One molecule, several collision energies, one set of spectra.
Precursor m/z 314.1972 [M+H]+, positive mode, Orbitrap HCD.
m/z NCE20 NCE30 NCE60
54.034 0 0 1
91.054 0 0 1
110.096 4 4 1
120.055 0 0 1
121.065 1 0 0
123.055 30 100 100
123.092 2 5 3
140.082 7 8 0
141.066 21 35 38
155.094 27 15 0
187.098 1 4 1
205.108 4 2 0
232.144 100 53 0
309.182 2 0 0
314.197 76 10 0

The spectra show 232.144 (C13H18N3O+) as the strongest signal at low energy, with 123.055 (C6H7N2O+) taking its place at high energy.
Fragments: 232.144 C13H18N3O+, 123.055 C6H7N2O+
Formula: C17H23N5O
Smiles: Cc1cnn(C2CC3CCC(C2)N3C(=O)c2cc(C)n(C)n2)c1
